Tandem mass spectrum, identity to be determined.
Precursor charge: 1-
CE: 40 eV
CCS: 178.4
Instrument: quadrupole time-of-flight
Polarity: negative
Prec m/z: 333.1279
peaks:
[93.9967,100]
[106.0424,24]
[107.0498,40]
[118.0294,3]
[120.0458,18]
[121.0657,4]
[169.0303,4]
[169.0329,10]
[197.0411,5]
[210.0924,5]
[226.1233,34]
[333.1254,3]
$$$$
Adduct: [M-H]-
Formula: C17H22N2O3S
Smiles: CNS(=O)(=O)c1cccc(C(C)NCc2cccc(OC)c2)c1
